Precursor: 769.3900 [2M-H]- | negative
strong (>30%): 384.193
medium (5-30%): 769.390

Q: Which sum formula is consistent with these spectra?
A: C21H27N3O4
Q: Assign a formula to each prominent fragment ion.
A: 384.193 C21H26N3O4-
Q: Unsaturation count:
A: 10
Q: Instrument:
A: Bruker timsTOF Pro 2
Q: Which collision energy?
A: 20 eV
Q: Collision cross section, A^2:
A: 271.5
